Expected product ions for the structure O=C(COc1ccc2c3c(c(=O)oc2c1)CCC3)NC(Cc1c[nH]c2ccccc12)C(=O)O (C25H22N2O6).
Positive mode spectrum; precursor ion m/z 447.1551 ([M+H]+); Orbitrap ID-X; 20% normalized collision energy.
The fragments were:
strong (>30%): 130.065 [C9H8N+] 188.071 [C11H10NO2+] 401.150 [C24H21N2O4+]
medium (5-30%): 159.092 [C10H11N2+] 260.092 [C14H14NO4+] 447.155 [C25H23N2O6+]
weak (<5%): 170.060 [C11H8NO+] 330.097 [C17H16NO6+] 429.145 [C25H21N2O5+]
